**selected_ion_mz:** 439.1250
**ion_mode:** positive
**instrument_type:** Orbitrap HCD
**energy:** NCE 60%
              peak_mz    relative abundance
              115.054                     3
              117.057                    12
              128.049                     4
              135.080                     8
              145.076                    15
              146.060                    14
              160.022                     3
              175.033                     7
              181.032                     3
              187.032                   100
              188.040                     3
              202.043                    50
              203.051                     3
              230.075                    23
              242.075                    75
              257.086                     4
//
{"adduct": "[M+H]+", "neutral_mass": "438.1184", "formula": "C22H22N4O2S2", "smiles": "CCc1nn2c(CNS(=O)(=O)c3ccc4c(c3)CCC4)c(-c3ccccc3)nc2s1", "name": "N-({2-ETHYL-6-PHENYLIMIDAZO[2,1-B][1,3,4]THIADIAZOL-5-YL}METHYL)-2,3-DIHYDRO-1H-INDENE-5-SULFONAMIDE"}
